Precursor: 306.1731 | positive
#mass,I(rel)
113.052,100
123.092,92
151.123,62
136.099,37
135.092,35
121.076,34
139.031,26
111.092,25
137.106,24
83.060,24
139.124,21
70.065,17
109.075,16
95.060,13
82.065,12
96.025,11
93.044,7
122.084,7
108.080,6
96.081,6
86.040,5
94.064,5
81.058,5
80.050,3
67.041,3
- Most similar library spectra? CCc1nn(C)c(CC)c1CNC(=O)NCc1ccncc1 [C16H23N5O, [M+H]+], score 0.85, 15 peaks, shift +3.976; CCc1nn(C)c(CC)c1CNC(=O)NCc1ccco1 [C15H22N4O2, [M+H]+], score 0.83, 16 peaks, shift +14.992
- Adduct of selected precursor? [M+H]+
- Based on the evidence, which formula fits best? C15H20FN5O
- Fragment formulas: 151.123 C9H15N2+, 123.092 C7H11N2+, 113.052 C5H6FN2+
- Rings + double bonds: 8
- Common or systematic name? 3-[(3,5-diethyl-1-methyl-1H-pyrazol-4-yl)methyl]-1-(3-fluoropyridin-4-yl)urea
- SMILES: CCc1nn(C)c(CC)c1CNC(=O)Nc1ccncc1F
- Which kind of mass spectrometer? Bruker timsTOF Pro 2
- CE: 60 eV
- Collision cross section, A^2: 176.3
